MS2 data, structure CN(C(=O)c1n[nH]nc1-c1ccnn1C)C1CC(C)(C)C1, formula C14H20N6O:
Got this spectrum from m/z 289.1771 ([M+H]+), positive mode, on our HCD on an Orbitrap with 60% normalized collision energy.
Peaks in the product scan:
55.0543:999[C4H7+] 58.0652:51[C3H8N+] 79.0292:51[C4H3N2+] 93.0450:98 95.0607:55 108.0560:102 176.0576:235[C7H6N5O+]
